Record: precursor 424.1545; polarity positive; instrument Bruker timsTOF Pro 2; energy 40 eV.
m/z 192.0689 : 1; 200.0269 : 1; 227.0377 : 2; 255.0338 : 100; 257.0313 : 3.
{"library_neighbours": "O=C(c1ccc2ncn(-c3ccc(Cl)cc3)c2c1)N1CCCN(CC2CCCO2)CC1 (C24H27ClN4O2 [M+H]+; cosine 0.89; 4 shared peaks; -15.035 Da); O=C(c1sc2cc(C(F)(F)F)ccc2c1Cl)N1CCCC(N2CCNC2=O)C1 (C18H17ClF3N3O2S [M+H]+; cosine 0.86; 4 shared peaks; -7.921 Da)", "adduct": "[M+H]+", "formula": "C22H22ClN5O2", "fragments": "255.0338 C14H8ClN2O+", "smiles": "O=C(c1ccc2ncn(-c3ccc(Cl)cc3)c2c1)N1CCCC(N2CCNC2=O)C1"}
